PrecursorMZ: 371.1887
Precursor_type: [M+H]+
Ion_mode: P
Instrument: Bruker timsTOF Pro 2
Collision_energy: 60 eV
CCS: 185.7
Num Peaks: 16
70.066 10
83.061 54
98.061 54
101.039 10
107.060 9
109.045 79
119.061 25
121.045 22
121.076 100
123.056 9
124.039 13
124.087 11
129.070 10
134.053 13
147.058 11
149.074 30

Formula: C20H23FN4O2
Groups: amide; lactam; benzene ring; imidazole; aryl fluoride
Smiles: CN1C(=O)CC(C(=O)NCC2(c3cccc(F)c3)CC2)C1c1nccn1C
